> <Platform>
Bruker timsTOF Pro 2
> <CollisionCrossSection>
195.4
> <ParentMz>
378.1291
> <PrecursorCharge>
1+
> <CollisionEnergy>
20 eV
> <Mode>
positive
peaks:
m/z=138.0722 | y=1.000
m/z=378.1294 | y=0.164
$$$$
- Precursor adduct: [M+H]+
- Proposed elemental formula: C18H20FN3O3S
- Report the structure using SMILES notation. c1ccc(F)c(N(C)CC(=O)N2c3ccc(S(N)(=O)=O)cc3CC2C)c1
- Record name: 1-{2-[(2-fluorophenyl)(methyl)amino]acetyl}-2-methyl-2,3-dihydro-1H-indole-5-sulfonamide
